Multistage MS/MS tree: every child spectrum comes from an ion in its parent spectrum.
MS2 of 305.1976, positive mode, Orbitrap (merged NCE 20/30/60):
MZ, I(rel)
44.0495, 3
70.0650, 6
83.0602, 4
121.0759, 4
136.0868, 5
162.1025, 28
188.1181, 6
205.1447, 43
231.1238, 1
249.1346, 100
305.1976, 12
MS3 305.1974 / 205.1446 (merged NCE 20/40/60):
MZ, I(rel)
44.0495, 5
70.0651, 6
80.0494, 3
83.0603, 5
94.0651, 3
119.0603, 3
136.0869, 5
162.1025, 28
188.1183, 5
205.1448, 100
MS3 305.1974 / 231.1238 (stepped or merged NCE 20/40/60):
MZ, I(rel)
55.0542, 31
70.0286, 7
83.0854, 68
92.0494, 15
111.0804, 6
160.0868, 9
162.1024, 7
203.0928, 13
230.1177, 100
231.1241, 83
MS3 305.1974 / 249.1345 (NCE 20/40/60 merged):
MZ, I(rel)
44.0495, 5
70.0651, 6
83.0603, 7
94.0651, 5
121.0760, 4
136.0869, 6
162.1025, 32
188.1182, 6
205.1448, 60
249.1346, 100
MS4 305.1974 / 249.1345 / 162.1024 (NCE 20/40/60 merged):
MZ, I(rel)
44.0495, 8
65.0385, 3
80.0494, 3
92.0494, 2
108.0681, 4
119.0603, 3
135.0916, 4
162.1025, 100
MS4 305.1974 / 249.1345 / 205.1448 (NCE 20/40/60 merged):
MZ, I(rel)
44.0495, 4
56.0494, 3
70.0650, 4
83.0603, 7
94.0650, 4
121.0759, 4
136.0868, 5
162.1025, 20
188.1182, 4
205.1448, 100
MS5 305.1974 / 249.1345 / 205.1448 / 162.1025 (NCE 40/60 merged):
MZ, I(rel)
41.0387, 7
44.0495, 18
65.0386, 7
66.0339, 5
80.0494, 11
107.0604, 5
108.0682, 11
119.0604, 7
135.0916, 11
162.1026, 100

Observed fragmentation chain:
C16H25N4O2+, minus C5H8O2 gives C11H17N4+
C16H25N4O2+, minus C4H10O gives C12H15N4O+
C16H25N4O2+, minus C4H8 gives C12H17N4O2+, minus C3H5NO2 gives C9H12N3+
C16H25N4O2+, minus C4H8 gives C12H17N4O2+, minus CO2 gives C11H17N4+, minus C2H5N gives C9H12N3+
Ion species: [M+H]+. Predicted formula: C16H24N4O2. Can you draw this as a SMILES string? CC(C)(C)OC(=O)N1CCN(c2ccc(C3CC3)nn2)CC1.
